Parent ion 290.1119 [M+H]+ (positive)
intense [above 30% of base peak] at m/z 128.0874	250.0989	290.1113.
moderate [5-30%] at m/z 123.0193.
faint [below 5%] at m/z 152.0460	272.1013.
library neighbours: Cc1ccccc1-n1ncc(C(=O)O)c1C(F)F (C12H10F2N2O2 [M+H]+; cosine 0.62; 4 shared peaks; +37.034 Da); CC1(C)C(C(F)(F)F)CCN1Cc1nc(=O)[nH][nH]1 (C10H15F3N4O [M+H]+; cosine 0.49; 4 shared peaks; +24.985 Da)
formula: C12H14F3N3O2
fragments: 272.1013 C12H13F3N3O+, 250.0989 C12H13FN3O2+, 128.0874 C7H11FN+, 123.0193 C5H3N2O2+
smiles: CC1(C)C(C(F)(F)F)CCN1C(=O)c1ccc(=O)[nH]n1
name: 6-[2,2-dimethyl-3-(trifluoromethyl)pyrrolidine-1-carbonyl]-2,3-dihydropyridazin-3-one
instrument: Bruker timsTOF Pro 2
collision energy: 20 eV
